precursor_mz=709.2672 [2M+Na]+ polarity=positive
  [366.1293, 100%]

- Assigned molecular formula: C17H20F3NO3
- Instrument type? Bruker timsTOF Pro 2
- Energy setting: 20 eV
- Collision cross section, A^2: 249.9
